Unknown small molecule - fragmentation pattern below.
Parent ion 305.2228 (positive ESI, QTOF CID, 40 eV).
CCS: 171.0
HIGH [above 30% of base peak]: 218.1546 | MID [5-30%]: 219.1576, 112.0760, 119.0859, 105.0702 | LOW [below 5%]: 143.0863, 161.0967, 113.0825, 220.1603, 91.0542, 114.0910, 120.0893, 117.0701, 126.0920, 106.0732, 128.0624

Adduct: [M+H]+
Precursor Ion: C18H29N2O2+
Fragments: 218.1546 C14H20NO+, 143.0863 C11H11+, 119.0859 C9H11+, 112.0760 C6H10NO+, 105.0702 C8H9+
Formula: C18H28N2O2
Rdbe: 6
Smiles: Cc1ccc(CCCC(=O)N(C)CCN2CCOCC2)cc1
